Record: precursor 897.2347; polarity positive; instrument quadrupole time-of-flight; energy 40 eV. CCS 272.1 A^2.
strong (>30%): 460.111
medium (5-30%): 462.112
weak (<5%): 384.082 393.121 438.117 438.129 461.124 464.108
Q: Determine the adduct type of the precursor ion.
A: [2M+Na]+
Q: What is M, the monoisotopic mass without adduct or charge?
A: 437.1232
Q: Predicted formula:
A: C17H22F3N3O5S
